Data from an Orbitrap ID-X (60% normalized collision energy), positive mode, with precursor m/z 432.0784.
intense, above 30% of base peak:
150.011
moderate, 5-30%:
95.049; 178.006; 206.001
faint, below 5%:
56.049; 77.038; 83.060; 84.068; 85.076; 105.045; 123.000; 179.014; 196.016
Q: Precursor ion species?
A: [M+H]+
Q: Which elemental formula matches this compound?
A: C20H18ClN3O4S
Q: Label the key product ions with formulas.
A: 206.001 C10H5ClNO2+, 178.006 C9H5ClNO+, 150.011 C8H5ClN+
Q: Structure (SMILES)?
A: O=C(c1cc(=O)[nH]c2ccc(Cl)cc12)N1CCN(S(=O)(=O)c2ccccc2)CC1
